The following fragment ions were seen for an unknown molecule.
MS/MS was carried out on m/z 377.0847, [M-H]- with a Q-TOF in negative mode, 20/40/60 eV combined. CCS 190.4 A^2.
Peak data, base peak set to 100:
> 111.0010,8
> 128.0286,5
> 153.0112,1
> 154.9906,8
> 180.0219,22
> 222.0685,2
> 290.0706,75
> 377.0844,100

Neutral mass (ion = [M-H]-): 377.0847 + 1.0073 = 378.0920 Da.
157 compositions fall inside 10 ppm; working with C17H19ClN4O2S (+0.7 ppm; RDBE 10).
What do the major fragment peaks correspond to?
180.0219 C9H7ClNO-, loss of C8H11N3OS
128.0286 C4H6N3S-, loss of C13H12ClNO2
111.0010 C6H4Cl-, loss of C11H14N4O2S
Fragment-to-structure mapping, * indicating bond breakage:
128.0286 *Nc1nnc(CC)s1
111.0010 *c1ccc(Cl)cc1
So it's CCc1nnc(NC(=O)C2CCCN(C(=O)c3ccc(Cl)cc3)C2)s1, which fits C17H19ClN4O2S.
